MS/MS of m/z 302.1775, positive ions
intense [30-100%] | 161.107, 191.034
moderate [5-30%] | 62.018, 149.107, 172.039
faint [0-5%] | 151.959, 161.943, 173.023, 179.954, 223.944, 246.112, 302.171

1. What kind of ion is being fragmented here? [M+H]+
2. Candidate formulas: C16H20FN5 (-0.2 ppm), C12H25F2NO5 (+0.5 ppm), C15H24FNO4 (+4.3 ppm), C13H26F3NOS (+5.0 ppm); 7 CHNOPSFCl formulas within 5 ppm
3. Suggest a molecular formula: C16H20FN5
4. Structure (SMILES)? CCc1ncnc(NCc2cccnc2N2CCCC2)c1F
5. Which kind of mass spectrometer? Orbitrap ID-X
6. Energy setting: 30% (normalized)
